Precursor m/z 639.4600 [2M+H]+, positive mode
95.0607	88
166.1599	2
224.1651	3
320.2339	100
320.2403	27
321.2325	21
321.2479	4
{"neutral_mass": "319.2260", "formula": "C18H29N3O2", "fragments": "320.2339 C18H30N3O2+, 95.0607 C5H7N2+", "rdbe": "6", "groups": "amide; piperidine; pyrazole", "smiles": "Cn1nccc1COCC(=O)N1CCC(C2CCCCC2)CC1", "instrument": "Bruker timsTOF Pro 2", "collision_energy": "stepped 20/40/60 eV", "ccs": "282.4"}
